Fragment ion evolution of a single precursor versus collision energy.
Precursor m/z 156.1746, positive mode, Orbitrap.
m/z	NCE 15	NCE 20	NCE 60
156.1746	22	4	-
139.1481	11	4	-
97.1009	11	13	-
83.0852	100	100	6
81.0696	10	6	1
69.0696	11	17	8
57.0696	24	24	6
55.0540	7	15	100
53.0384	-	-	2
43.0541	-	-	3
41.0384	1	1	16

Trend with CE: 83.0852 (C6H11+) dominant early, 55.0540 (C4H7+) dominant late.
- Which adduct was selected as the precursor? [M+H]+
- Formula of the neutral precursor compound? C10H21N
- Identify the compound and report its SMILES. CC1CCC(C(C)C)C(N)C1
